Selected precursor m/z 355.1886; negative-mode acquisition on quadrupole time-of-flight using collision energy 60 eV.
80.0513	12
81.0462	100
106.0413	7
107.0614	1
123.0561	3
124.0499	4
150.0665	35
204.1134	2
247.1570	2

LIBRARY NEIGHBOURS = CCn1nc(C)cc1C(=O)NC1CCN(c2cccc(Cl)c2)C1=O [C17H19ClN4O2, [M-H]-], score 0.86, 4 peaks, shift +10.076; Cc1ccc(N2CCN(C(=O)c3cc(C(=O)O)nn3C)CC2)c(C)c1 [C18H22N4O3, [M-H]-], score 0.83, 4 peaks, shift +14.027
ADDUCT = [M-H]-
CANDIDATE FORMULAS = C18H24N6O2 (-0.6 ppm), C17H34ClFO2S (+1.9 ppm), C16H23F3N6 (+6.3 ppm); 44 CHNOPSFCl formulas within 10 ppm
FORMULA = C18H24N6O2
GROUPS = amide; piperazine; pyrazole
SMILES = Cc1cn[nH]c1C(=O)N1CCN(C(=O)c2[nH]ncc2C)C2CCCCC21
